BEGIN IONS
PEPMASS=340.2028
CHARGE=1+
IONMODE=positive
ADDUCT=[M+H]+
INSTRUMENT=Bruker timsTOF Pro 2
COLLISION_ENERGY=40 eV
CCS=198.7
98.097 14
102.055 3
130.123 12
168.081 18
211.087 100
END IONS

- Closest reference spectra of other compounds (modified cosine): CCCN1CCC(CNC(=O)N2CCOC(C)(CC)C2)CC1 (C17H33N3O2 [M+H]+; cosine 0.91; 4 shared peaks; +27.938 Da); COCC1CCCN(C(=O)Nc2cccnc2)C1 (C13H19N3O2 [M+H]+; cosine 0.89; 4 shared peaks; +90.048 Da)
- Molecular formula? C20H25N3O2
- Fragment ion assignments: 211.087 C13H11N2O+, 168.081 C12H10N+, 98.097 C6H12N+
- Anyone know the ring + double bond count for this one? 10
- What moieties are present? methoxy, urea, benzene ring, pyridine, piperidine
- Give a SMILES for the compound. COCC1CCCN(C(=O)NCc2ccc(-c3cccnc3)cc2)C1
- Which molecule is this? 3-(methoxymethyl)-N-{[4-(pyridin-3-yl)phenyl]methyl}piperidine-1-carboxamide
